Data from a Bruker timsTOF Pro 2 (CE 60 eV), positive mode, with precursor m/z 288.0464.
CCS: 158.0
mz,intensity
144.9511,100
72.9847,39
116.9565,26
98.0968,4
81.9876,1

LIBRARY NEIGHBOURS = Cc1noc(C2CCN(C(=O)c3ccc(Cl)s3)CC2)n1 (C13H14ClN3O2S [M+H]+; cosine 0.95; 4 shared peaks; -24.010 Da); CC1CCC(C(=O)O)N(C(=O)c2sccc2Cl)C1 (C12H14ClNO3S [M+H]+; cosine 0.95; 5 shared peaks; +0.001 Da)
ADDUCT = [M+H]+
CANDIDATE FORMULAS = C9H9N3O8 (+0.6 ppm), C12H14ClNO3S (+2.9 ppm), C18H9NOS (-4.7 ppm), C7H8F3N3O6 (+9.1 ppm), C13H9N3O3S (+9.3 ppm); 48 CHNOPSFCl formulas within 10 ppm
FORMULA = C12H14ClNO3S
FRAGMENTS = 144.9511 C5H2ClOS+; 116.9565 C4H2ClS+; 98.0968 C6H12N+
NAME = 1-(5-chlorothiophene-2-carbonyl)-3-methylpiperidine-2-carboxylic acid
SMILES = CC1CCCN(C(=O)c2ccc(Cl)s2)C1C(=O)O
